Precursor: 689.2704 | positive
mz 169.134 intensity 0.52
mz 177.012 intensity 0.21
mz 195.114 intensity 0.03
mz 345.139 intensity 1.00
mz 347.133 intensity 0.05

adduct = [2M+H]+
formula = C17H20N4O2S
fragments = 169.134 C9H17N2O+
smiles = O=C(c1c[nH]nc1-c1ccsc1)N1CCC(N2CCCC2=O)CC1
instrument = Bruker timsTOF Pro 2
collision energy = stepped 20/40/60 eV
ccs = 254.7
